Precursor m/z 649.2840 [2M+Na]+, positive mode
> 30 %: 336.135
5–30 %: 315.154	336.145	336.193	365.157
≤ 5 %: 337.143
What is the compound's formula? C19H20FNO2. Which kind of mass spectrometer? Bruker timsTOF Pro 2. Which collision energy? 60 eV. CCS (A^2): 257.6.
